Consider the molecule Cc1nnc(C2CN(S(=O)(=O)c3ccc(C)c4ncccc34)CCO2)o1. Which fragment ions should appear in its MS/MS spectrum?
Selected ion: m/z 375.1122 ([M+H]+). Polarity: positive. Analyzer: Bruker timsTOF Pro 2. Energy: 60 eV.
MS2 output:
[111.0565,2]
[115.0548,26]
[116.0518,10]
[141.0579,22]
[142.0658,100]
[143.0733,67]
[158.0603,3]
Collision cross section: 176.3
